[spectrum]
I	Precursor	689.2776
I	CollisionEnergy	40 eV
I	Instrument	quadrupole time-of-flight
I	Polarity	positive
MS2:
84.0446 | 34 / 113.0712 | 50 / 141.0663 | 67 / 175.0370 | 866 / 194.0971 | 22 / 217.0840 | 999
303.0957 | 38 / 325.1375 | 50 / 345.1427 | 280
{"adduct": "[2M+H]+", "formula": "C16H19F3N2O3", "smiles": "CC(C)Oc1ccc(CNC(=O)C2CCC(=O)N2)c(C(F)(F)F)c1"}
